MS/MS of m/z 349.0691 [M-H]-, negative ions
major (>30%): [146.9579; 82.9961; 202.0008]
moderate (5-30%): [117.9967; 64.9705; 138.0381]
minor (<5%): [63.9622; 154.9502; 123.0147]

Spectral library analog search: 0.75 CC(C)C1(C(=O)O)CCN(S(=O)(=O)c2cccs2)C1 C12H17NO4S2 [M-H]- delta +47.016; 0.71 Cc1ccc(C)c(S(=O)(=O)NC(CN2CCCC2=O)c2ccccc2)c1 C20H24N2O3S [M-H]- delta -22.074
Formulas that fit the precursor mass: C14H12F2N6OS (+0.7 ppm), C9H20Cl2N4O6 (+1.1 ppm), C16H18N2O3S2 (+1.4 ppm), C11H18F4N2O2S2 (+5.1 ppm), C11H16FN4O6P (-7.9 ppm); 126 CHNOPSFCl formulas within 10 ppm
Proposed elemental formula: C16H18N2O3S2
Main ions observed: 202.0008 C7H8NO2S2-, 146.9579 C4H3O2S2-, 82.9961 C4H3S-
Substructure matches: amide, sulfonamide, benzene ring, thiophene
Assigned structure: Cc1cccc(NC(=O)c2sccc2S(=O)(=O)NC2CC2)c1C
Which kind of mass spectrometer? Bruker timsTOF Pro 2
Collision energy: 40 eV
CCS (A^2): 177.7
